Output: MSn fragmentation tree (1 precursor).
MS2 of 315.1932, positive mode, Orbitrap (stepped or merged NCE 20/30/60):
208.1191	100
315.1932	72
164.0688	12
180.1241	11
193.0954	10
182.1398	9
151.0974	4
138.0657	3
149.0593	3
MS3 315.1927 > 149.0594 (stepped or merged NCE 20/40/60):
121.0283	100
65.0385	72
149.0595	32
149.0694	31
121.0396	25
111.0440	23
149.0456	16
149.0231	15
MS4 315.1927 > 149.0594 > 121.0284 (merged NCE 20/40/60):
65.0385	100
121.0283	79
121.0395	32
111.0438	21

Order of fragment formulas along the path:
C16H23N6O+ -(C9H16N3)-> C7H7N3O+
Question: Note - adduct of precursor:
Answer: [M+H]+
Question: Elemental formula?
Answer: C16H22N6O
Question: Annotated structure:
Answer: Cc1ccccc1NC(=O)Nc1cnc(N(C)C)nc1N(C)C
